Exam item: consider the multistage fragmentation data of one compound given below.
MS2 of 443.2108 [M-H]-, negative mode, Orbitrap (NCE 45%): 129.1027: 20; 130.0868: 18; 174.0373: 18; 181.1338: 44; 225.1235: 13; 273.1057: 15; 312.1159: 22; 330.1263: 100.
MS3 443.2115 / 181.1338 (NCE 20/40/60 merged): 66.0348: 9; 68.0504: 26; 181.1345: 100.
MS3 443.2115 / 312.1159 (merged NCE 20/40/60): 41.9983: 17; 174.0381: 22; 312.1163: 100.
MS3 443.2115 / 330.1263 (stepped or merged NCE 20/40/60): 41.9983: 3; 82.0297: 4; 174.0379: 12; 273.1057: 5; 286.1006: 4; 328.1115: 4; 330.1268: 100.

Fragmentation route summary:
C23H31N4O3S-, minus C13H14N2O2S gives C10H17N2O-
Molecular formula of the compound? C23H32N4O3S. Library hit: E3 ligase Ligand 1A. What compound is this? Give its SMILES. Cc1ncsc1-c1ccc(C(C)NC(=O)C2CC(O)CN2C(=O)C(N)C(C)(C)C)cc1.
